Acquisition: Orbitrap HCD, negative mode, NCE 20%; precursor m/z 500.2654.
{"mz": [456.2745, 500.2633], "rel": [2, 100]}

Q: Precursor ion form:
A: [M-H]-
Q: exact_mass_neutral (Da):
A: 501.2727
Q: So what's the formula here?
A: C28H39NO7
Q: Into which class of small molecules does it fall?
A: Carboxylic acids and derivatives / Amino acids, peptides, and analogues
Q: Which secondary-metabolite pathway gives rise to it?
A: Terpenoids > Pseudoalkaloids > Isoindole alkaloids
Q: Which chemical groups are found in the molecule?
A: carboxylic acid; lactam; phenol; alcohol; benzene ring
Q: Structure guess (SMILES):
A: CC(C)C(C(=O)O)N1Cc2c(cc(O)c3c2OC2(C3)C(C)CCC3C(C)(C)C(O)C(O)CC32C)C1=O
Q: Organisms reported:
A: Stachybotrys chartarum
